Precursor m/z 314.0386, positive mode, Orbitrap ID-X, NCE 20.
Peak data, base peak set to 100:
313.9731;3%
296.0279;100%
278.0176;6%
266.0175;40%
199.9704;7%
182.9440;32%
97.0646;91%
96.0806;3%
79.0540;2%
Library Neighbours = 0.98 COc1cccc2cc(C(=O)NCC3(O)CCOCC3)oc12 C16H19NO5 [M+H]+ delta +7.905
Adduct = [M+H]+
Formula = C13H16BrNO3
Precursor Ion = C13H17BrNO3+
Fragments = 296.0279 C13H15BrNO2+; 266.0175 C12H13BrNO+; 97.0646 C6H9O+
Neutral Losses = H2O (water) to 296.0279
Smiles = O=C(NCC1(O)CCOCC1)c1cccc(Br)c1
